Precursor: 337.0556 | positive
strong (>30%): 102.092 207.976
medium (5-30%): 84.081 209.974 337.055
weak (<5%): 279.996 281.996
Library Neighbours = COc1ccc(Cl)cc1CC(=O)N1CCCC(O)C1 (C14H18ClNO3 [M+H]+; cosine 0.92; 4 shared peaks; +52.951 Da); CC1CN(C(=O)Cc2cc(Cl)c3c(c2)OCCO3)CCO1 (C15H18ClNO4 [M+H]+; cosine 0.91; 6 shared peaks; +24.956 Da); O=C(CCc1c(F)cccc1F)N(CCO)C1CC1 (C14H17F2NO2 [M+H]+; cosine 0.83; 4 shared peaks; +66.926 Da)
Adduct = [M+H]+
Formula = C15H17BrN2O2
Groups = amide, alcohol, benzene ring, indole, aryl bromide
Smiles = O=C(Cc1c[nH]c2cccc(Br)c12)N(CCO)C1CC1
Instrument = Bruker timsTOF Pro 2
Collision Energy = 20 eV
Ccs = 164.0
